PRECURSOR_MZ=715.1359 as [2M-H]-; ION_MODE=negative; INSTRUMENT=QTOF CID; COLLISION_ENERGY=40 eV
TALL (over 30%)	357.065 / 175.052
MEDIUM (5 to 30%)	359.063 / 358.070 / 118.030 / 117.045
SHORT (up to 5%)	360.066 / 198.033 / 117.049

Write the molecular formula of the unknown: C18H15ClN2O4. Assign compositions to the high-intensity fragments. 357.065 C18H14ClN2O4-, 118.030 C7H4NO-. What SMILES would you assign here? N#Cc1ccc(OCC(=O)NC(CC(=O)O)c2ccccc2Cl)cc1.
